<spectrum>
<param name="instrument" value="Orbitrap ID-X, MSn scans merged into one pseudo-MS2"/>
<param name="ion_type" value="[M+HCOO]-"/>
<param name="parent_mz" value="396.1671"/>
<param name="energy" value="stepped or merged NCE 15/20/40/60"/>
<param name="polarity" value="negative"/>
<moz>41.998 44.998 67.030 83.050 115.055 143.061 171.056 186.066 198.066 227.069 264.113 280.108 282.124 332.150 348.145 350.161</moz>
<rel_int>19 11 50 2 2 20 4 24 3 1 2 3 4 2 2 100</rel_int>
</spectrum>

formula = C19H21N5O2
smiles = c1ccnn1CC1CC(O)C(NC(=O)c2cccc(-c3ccn[nH]3)c2)C1
name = rac-N-[(1R,2R)-2-hydroxy-4-[(1H-pyrazol-1-yl)methyl]cyclopentyl]-3-(1H-pyrazol-3-yl)benzamide
